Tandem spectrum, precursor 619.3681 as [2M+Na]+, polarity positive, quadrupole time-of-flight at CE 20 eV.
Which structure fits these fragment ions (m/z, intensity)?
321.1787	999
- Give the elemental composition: C15H26N2O4
- Determine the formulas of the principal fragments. 321.1787 C15H26N2NaO4+
